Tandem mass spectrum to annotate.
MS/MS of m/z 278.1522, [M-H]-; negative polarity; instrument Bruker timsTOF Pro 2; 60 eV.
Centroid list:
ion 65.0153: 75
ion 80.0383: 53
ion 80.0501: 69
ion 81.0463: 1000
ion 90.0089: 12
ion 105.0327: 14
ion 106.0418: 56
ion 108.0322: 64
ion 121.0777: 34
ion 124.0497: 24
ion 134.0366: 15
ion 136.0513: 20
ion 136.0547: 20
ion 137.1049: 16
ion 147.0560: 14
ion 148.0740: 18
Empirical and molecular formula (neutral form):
C14H21N3O3
Please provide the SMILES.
Cc1c(C(=O)N2CCC(C(=O)O)C2)cnn1C(C)(C)C
Annotated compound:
1-(1-tert-butyl-5-methyl-1H-pyrazole-4-carbonyl)pyrrolidine-3-carboxylic acid
